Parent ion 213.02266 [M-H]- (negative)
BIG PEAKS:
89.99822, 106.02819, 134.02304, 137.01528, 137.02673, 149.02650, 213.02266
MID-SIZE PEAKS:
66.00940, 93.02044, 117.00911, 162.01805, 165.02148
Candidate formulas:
C12H7ClN2 (+0.8 ppm), C7H4F2N4O2 (-1.4 ppm), C9H8ClFN2O (-4.6 ppm); 8 CHNOPSFCl formulas within 5 ppm
Suggest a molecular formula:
C7H4F2N4O2
Assign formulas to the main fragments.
165.02148 C6H2FN4O-, 149.02650 C6H2FN4-, 134.02304 C5H2N4O-
Putative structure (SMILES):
O=C(O)c1cnc2ncnn2c1C(F)F
Which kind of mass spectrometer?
Orbitrap ID-X
CE:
NCE 45%
